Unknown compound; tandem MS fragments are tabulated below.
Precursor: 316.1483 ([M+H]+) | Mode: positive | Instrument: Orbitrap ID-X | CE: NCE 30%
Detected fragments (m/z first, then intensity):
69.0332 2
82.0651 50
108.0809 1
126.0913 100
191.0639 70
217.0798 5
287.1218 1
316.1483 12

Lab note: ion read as [M+H]+, so M = 316.1483 - 1.0073 = 315.1410 Da.
There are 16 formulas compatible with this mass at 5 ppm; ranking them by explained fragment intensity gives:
C12H24F2NO4P -0.2 ppm, 100%
C11H20F3N3O4 +1.4 ppm, 100%
C17H21N3OS +1.6 ppm, 100%
The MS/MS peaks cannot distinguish C17H21N3OS from C11H20F3N3O4. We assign C17H21N3OS (+1.6 ppm error, RDBE 9).
Candidate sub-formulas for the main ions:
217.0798 C12H13N2S+, loss of C5H9NO
191.0639 C10H11N2S+, loss of C7H11NO
126.0913 C7H12NO+, loss of C10H10N2S
82.0651 C5H8N+, loss of C12H14N2OS
Identified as O=C(CCC1CCNC1)Nc1ccc2nc(C3CC3)sc2c1 (molecular formula C17H21N3OS).
